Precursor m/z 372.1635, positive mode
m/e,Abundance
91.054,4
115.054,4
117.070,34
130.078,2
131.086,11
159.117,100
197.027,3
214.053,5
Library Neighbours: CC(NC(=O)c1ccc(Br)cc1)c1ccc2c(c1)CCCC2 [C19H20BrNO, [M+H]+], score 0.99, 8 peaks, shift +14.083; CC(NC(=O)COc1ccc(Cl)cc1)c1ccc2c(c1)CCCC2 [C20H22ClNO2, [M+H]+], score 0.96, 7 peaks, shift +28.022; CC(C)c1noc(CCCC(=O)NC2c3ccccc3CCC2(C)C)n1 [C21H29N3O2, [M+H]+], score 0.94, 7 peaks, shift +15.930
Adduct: [M+H]+
Formula: C21H25NO3S
Fragments: 159.117 C12H15+; 131.086 C10H11+; 117.070 C9H9+
Rdbe: 10
Smiles: O=S(C)(=O)c1cc(C(=O)NC(C)c2ccc3c(c2)CCCC3)ccc1C
Name: 3-methanesulfonyl-4-methyl-N-[1-(5,6,7,8-tetrahydronaphthalen-2-yl)ethyl]benzamide
Instrument: Bruker timsTOF Pro 2
Collision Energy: stepped 20/40/60 eV
Ccs: 198.7
